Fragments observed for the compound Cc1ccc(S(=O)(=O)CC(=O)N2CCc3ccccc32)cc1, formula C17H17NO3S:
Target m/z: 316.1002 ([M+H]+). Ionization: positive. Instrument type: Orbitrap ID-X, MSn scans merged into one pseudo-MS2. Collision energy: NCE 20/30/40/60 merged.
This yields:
65.0385 : 17, 77.0384 : 19, 91.0540 : 22, 93.0571 : 10, 95.0490 : 14, 103.0541 : 18, 115.0541 : 8, 118.0649 : 26, 119.0727 : 14, 120.0806 : 100, 142.0650 : 9, 146.0598 : 15, 155.0159 : 12, 161.0834 : 45, 316.0999 : 32
